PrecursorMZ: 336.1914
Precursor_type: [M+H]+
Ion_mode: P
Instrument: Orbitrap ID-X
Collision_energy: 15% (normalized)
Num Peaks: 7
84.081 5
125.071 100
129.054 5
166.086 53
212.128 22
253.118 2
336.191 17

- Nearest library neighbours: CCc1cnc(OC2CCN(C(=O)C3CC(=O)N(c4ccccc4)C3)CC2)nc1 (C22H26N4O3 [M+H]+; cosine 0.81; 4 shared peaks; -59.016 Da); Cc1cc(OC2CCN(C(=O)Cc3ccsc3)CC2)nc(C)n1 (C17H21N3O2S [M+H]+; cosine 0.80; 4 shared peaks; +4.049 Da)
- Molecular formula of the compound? C17H25N3O4
- Which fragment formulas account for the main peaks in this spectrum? 212.128 C11H18NO3+, 166.086 C9H12NO2+, 125.071 C6H9N2O+
- The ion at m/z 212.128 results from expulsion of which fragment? C6H8N2O
- Number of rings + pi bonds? 7
- Resolved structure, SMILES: CCOC(=O)CCC(=O)N1CCC(Oc2cc(C)nc(C)n2)CC1
